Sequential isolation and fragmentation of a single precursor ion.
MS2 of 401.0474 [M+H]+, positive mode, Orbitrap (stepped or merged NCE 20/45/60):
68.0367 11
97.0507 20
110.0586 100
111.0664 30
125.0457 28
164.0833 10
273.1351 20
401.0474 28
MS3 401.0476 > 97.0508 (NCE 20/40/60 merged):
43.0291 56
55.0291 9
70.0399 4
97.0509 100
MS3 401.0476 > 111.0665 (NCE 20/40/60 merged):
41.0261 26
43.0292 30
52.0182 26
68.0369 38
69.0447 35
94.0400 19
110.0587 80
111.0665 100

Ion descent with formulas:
C14H18IN4O2+ -(C11H13IO2)-> C3H5N4+
C14H18IN4O2+ -(C10H11IO2)-> C4H7N4+
FORMULA: C14H17IN4O2
CLASS: Ethers
SMILES: Nc1ncc(Oc2cc(I)c(OC)cc2C(C)C)c(N)n1
